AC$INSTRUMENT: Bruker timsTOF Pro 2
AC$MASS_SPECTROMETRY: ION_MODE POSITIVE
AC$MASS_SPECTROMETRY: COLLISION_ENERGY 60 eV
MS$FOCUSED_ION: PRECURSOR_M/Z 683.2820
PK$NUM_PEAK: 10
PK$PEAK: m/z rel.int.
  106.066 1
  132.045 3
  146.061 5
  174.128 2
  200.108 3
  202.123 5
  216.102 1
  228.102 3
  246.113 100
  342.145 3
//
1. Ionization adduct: [2M+H]+
2. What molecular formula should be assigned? C18H19N3O4
3. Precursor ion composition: C36H39N6O8+
4. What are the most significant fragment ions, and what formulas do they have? 246.113 C14H16NO3+; 202.123 C13H16NO+; 146.061 C9H8NO+
5. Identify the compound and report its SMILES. CC1(C)CC1(C(=O)O)C(=O)Nc1cccc(Cn2cccnc2=O)c1
